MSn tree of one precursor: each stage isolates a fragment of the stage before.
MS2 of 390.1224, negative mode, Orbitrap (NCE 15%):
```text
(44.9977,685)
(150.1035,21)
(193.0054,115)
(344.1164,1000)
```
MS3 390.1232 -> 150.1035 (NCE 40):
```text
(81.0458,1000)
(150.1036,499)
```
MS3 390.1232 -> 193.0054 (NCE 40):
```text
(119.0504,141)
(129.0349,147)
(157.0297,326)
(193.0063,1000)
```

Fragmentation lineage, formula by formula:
C19H21ClN3O4- -(C11H9ClO4)-> C8H12N3-
C19H21ClN3O4- -(C9H15N3O2)-> C10H6ClO2-
{"adduct": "[M+HCOO]-", "formula": "C18H20ClN3O2", "smiles": "O=C(Cc1cc(Cl)cc2c1OCC2)N1CCCC(c2ccn[nH]2)C1"}
